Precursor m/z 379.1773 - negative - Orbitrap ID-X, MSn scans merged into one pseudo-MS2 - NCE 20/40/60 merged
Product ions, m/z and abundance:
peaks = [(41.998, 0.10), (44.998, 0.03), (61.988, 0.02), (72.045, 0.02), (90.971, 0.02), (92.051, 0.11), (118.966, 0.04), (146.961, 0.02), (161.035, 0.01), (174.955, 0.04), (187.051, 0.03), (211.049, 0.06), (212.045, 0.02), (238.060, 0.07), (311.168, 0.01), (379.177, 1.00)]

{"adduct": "[M-H]-", "candidate_formulas": "C21H24N4O3 (-0.7 ppm), C18H28ClF3N2O (+0.9 ppm), C12H26FN8O3P (-1.0 ppm), C16H33ClN4S2 (+2.8 ppm), C15H30Cl2N6O (-3.3 ppm); 34 CHNOPSFCl formulas within 5 ppm", "formula": "C21H24N4O3", "fragments": "92.051 C6H6N-, 41.998 CNO-", "name": "N-[3-(4-propanoyl-1,4-diazepane-1-carbonyl)phenyl]pyridine-3-carboxamide", "smiles": "CCC(=O)N1CCCN(C(=O)c2cccc(NC(=O)c3cccnc3)c2)CC1"}
